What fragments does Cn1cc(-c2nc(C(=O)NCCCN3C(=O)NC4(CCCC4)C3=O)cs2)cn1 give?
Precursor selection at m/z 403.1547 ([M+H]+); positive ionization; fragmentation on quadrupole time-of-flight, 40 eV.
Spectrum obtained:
84.0807 2
120.0559 10
139.0871 13
152.1075 3
164.0279 7
167.0820 4
167.1183 31
192.0233 100
194.0201 5
195.1135 53
249.0811 5
